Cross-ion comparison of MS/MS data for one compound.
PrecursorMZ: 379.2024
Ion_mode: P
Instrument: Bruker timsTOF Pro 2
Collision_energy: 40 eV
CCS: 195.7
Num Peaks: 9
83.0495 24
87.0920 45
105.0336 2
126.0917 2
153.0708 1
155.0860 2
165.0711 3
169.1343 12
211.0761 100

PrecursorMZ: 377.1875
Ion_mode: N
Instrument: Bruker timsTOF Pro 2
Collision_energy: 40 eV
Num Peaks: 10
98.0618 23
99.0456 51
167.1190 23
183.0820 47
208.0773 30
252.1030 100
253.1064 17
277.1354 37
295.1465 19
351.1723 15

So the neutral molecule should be 378.1951 from 379.2024 as [M+H]+; 378.1948 from 377.1875 as [M-H]-.
Formula: C23H26N2O3
Fragments: from the [M-H]- precursor, 277.1354 C18H17N2O-, 252.1030 C16H14NO2-, 208.0773 C14H10NO-, 183.0820 C13H11O-, 98.0618 C5H8NO-
Smiles: c1cc(O)c(C(=O)N2CCN(C(=O)C3CC3C)CC2)cc1Cc1ccccc1
